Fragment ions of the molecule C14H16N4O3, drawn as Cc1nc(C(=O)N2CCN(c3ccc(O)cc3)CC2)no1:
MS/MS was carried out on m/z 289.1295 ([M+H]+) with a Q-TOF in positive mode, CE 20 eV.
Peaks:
247.1198 Th / 100 = C12H15N4O2+
230.0930 Th / 75
138.0665 Th / 48 = C6H8N3O+
205.0978 Th / 37 = C11H13N2O2+
175.0872 Th / 36 = C10H11N2O+
228.1139 Th / 32
176.0945 Th / 30 = C10H12N2O+
135.0681 Th / 21 = C6H7N4+
177.1017 Th / 19 = C10H13N2O+
148.0760 Th / 17 = C9H10NO+
203.0822 Th / 16 = C11H11N2O2+
245.0915 Th / 15
136.0755 Th / 13 = C8H10NO+
289.1306 Th / 12 = C14H17N4O3+
201.1027 Th / 10
219.1244 Th / 7 = C11H15N4O+
162.0931 Th / 7 = C10H12NO+
204.0801 Th / 6
122.0605 Th / 6 = C7H8NO+
112.0512 Th / 6 = C4H6N3O+
